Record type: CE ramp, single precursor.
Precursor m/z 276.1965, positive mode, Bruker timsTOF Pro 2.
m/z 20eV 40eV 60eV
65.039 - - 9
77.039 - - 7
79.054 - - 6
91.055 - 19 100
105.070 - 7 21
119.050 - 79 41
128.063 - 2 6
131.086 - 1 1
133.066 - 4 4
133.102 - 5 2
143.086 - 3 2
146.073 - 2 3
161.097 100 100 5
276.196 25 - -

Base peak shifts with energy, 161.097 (C11H13O+) first, then 91.055 (C7H7+) at the top of the ramp.
adduct: [M+H]+
formula: C17H25NO2
smiles: c1ccc2c(c1CNCC1(CCO)CC1)OC(C)(C)C2
name: 2-[1-({[(2,2-dimethyl-2,3-dihydro-1-benzofuran-7-yl)methyl]amino}methyl)cyclopropyl]ethan-1-ol
